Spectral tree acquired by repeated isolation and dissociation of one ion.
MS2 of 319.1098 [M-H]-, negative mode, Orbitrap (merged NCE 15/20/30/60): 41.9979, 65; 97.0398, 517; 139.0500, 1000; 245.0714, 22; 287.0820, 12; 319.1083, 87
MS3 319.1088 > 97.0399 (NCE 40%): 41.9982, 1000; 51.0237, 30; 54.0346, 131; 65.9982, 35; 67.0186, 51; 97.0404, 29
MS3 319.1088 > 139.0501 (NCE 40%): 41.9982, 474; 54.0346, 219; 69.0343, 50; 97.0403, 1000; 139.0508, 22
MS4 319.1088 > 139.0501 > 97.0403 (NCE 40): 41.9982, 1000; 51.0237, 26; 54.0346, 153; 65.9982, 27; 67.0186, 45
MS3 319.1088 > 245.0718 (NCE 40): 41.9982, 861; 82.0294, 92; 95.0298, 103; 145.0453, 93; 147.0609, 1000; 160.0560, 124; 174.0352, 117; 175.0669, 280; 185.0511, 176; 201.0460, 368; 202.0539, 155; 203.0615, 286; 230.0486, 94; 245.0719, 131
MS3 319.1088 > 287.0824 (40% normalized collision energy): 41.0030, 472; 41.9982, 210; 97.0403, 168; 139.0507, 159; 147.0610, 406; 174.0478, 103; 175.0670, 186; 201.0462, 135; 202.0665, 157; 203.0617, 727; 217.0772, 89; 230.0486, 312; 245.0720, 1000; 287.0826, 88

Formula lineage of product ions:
C16H16FN2O4- -(C12H11FO3)-> C4H5N2O-
C16H16FN2O4- -(FH7O3)-> C16H9N2O-
C16H16FN2O4- -(CH4O)-> C15H12FN2O3-
- Molecular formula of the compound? C16H17FN2O4
- What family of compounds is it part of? Benzene and substituted derivatives / Halobenzenes
- SMILES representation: COC(=O)C1C(c2cccc(F)c2)c2c([nH][nH]c2=O)CC1(C)O
